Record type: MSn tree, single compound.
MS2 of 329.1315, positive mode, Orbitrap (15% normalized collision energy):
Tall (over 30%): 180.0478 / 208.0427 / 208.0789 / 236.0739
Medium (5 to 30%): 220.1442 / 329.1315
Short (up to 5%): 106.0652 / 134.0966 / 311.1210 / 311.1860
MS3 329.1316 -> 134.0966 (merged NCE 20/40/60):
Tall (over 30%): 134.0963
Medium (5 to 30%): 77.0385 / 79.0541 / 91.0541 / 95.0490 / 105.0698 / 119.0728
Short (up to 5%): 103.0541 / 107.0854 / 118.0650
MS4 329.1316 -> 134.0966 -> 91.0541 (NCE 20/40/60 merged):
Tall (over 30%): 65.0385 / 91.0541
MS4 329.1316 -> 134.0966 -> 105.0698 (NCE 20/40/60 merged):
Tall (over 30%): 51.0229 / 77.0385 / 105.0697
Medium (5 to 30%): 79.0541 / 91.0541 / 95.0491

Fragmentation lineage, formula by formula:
C18H21N2O2S+ -(C9H9NO2S)-> C9H12N+ -(C2H5N)-> C7H7+
C18H21N2O2S+ -(C9H9NO2S)-> C9H12N+ -(CH3N)-> C8H9+
Adduct	[M+H]+
Formula	C18H20N2O2S
Smiles	Cc1ccc(NC(=O)CSCC(=O)Nc2ccccc2)c(C)c1
